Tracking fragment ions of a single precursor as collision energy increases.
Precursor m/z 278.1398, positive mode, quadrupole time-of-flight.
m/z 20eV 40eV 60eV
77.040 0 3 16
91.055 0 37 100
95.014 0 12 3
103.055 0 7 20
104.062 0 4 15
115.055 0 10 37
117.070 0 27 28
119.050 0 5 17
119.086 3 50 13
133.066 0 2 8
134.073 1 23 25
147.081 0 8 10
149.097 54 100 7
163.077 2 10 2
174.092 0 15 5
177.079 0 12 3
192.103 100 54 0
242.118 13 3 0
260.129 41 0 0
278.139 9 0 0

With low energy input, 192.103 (C11H14NO2+) is the prominent product ion; with high energy input, 91.055 (C7H7+) is.
Precursor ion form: [M+H]+
Based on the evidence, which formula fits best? C15H19NO4
Any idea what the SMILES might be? COc1cc(CCNC(=O)C2(C(=O)O)CC2)ccc1C
Name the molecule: 1-{[2-(3-methoxy-4-methylphenyl)ethyl]carbamoyl}cyclopropane-1-carboxylic acid
